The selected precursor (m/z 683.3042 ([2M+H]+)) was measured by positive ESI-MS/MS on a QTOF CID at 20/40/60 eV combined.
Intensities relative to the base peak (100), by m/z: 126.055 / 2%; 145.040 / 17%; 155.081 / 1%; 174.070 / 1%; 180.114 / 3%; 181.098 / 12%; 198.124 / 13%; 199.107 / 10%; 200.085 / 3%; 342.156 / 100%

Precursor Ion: C34H39N10O6+
Fragments: 342.156 C17H20N5O3+; 198.124 C9H16N3O2+; 181.098 C9H13N2O2+; 180.114 C9H14N3O+; 145.040 C8H5N2O+
Formula: C17H19N5O3
Smiles: CNC(=O)C1CC(=O)N(C2CN(C(=O)c3c[nH]c4cccnc34)C2)C1
